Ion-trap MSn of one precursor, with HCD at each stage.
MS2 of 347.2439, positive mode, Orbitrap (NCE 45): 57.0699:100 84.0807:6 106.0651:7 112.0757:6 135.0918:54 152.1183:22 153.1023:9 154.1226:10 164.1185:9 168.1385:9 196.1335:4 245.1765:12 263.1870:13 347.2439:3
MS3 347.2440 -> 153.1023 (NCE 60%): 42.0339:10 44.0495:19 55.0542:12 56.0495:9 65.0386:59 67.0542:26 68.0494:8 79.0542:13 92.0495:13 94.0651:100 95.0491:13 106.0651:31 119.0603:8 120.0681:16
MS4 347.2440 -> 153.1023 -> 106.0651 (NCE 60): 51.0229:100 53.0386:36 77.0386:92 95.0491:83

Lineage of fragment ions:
C19H31N4O2+ -(C11H18N2O)-> C8H13N2O+ -(CH5NO)-> C7H8N+
adduct	[M+H]+
formula	C19H30N4O2
smiles	CN(C)c1cccc(CNC(=O)C2CCCN(C(=O)C(C)(C)C)C2)n1
